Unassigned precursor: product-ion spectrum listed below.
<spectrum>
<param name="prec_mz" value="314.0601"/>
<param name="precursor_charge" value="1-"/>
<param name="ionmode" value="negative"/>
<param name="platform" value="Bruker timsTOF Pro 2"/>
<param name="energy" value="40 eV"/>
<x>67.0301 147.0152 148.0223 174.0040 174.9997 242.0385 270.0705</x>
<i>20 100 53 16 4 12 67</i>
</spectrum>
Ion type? [M-H]-
Monoisotopic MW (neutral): 315.0678
Give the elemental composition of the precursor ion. C15H12N3O3S-
Main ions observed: 270.0705 C14H12N3OS-, 148.0223 C8H6NS-, 147.0152 C8H5NS-
Interpret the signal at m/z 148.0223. C8H6NS-
What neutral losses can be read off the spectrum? CO2 (carbon dioxide) to 270.0705
Top-ranked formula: C15H13N3O3S
Rings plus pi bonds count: 11
Does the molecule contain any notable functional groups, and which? carboxylic acid; amide; benzene ring; thiophene; pyrazole
Structural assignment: CCn1cc(C(=O)Nc2ccc3sc(C(=O)O)cc3c2)cn1
